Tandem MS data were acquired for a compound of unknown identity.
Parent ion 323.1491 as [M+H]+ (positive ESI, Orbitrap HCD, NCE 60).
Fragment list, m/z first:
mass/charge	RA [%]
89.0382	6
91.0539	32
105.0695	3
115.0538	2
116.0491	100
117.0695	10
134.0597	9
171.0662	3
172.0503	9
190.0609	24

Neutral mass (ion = [M+H]+): 323.1491 - 1.0073 = 322.1418 Da.
5 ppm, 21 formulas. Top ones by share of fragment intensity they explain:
C13H19ClN8 -0.9 ppm, 88%
C11H15FN10O +1.2 ppm, 88%
C18H18N4O2 -3.6 ppm, 100%
C18H18N4O2 explains the most fragment signal, so it is taken as the formula (-3.6 ppm, 12 rings plus double bonds).
Breaking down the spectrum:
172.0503 C9H6N3O+, loss of C9H13NO
117.0695 C9H9+, loss of C9H10N4O2
116.0491 C8H6N+, loss of C10H13N3O2
91.0539 C7H7+, loss of C11H12N4O2; benzyl/tropylium
89.0382 C7H5+, loss of C11H14N4O2
Our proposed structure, c1ccnc(-c2cc(C(=O)NC(CO)Cc3ccccc3)[nH]n2)c1, matches the formula C18H18N4O2.
Heads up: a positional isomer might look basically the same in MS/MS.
